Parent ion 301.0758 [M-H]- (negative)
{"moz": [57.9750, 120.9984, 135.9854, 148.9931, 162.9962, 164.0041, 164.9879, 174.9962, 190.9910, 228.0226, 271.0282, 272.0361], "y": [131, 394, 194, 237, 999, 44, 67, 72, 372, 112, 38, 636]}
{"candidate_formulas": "C11H18ClF3N2S (-0.2 ppm), C13H18O6S (+2.2 ppm), C14H14N4O2S (-2.2 ppm), C14H20ClO3P (-2.6 ppm), C15H15N2O3P (+3.5 ppm); 23 CHNOPSFCl formulas within 5 ppm", "formula": "C14H14N4O2S", "fragments": "272.0361 C12H8N4O2S-, 162.9962 C7H3N2OS-, 120.9984 C6H3NS-", "smiles": "CCOc1ccc2nc(NC(=O)c3ccnn3C)sc2c1", "instrument": "Orbitrap ID-X", "collision_energy": "NCE 60%"}
